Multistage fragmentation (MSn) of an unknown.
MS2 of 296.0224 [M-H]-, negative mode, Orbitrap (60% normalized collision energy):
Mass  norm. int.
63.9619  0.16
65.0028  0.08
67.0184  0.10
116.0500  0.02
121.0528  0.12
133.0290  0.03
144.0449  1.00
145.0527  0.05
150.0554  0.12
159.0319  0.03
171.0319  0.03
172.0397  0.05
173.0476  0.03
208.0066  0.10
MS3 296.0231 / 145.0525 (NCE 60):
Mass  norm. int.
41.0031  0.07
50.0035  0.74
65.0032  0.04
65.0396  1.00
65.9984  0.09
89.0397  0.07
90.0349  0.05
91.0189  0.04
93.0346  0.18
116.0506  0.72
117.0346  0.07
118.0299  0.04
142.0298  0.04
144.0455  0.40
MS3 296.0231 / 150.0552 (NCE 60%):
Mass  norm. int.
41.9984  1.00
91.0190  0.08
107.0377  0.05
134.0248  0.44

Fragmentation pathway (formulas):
C12H10NO6S-, minus C4H2O4S gives C8H8NO2-
Formula	C12H11NO6S
Smiles	COc1ccc(C(=O)O)c(NS(=O)(=O)c2ccoc2)c1
Name	2-(furan-3-sulfonamido)-4-methoxybenzoic acid
